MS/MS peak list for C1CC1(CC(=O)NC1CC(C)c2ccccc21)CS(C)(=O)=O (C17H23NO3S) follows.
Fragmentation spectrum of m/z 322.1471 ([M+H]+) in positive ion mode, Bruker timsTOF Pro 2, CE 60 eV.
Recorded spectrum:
	81.001 (2)
	91.055 (100)
	103.056 (3)
	115.055 (11)
	116.063 (25)
	128.062 (3)
	129.071 (16)
	131.086 (76)
